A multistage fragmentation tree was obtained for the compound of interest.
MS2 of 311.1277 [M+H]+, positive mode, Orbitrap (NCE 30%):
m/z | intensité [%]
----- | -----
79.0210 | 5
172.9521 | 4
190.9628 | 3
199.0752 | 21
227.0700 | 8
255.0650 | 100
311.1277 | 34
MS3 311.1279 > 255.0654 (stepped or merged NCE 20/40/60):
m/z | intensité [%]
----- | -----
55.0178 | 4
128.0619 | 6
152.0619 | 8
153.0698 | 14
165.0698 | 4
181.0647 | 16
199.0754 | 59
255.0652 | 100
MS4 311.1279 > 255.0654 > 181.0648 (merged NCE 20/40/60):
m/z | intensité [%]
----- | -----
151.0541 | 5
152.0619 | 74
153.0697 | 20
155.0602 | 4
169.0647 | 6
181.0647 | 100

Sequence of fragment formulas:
C19H19O4+ -(C4H8)-> C15H11O4+
1. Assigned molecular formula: C19H18O4
2. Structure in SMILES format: CCCCOc1ccc(-c2cc3ccc(O)cc3oc2=O)cc1
